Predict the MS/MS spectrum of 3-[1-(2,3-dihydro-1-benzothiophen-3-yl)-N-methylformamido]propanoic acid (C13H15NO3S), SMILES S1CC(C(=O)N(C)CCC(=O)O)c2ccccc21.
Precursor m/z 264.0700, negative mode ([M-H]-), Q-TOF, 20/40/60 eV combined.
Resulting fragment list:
102.0558 85 C4H8NO2-
133.0113 16 C8H5S-
135.0273 100 C8H7S-
192.0488 7 C10H10NOS-
Collision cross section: 173.7
